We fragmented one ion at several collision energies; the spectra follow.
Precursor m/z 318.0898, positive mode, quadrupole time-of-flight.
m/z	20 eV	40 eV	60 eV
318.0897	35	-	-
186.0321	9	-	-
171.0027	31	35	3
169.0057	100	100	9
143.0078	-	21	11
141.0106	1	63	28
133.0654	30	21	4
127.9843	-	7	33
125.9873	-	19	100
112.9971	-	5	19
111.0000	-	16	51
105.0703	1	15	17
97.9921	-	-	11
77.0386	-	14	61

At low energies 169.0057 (C8H6ClO2+) dominates the spectrum; 125.9873 (C6H3ClO+) does so at high energies.
Identify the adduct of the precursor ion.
[M+H]+
Assigned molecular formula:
C17H16ClNO3
What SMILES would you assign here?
COc1cc(Cl)cc(C(=O)NCC2Cc3ccccc3O2)c1
